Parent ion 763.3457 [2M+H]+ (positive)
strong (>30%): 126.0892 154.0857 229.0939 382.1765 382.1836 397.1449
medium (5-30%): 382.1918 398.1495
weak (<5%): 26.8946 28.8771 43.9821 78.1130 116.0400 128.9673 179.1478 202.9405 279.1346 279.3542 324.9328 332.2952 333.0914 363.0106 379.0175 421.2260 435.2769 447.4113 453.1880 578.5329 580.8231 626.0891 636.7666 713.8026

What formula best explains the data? C21H23N3O4. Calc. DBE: 12. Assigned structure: O=C(c1ccc2c(c1)[nH]c(=O)n2C1CCCC1)N1CCOC(c2ccco2)C1. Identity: 1-cyclopentyl-5-[2-(furan-2-yl)morpholine-4-carbonyl]-2,3-dihydro-1H-1,3-benzodiazol-2-one. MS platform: Bruker timsTOF Pro 2. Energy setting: 20/40/60 eV combined. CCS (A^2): 268.2.
